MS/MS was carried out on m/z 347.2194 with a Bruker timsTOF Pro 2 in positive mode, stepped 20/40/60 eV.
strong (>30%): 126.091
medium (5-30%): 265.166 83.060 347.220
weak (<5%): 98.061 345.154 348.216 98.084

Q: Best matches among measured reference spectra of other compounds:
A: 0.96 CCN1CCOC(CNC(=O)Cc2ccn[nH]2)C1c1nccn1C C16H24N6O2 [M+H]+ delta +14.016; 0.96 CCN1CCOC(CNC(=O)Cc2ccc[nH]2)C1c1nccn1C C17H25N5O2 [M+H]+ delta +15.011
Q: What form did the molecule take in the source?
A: [M+H]+
Q: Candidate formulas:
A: C17H26N6O2 (+1.2 ppm), C12H26F4N6O (+4.9 ppm), C11H28F2N6O4 (-5.4 ppm), C15H25F3N6 (+8.2 ppm); 27 CHNOPSFCl formulas within 10 ppm
Q: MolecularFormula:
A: C17H26N6O2
Q: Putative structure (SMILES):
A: CCN1CCOC(CNC(=O)Cc2ccnn2C)C1c1nccn1C
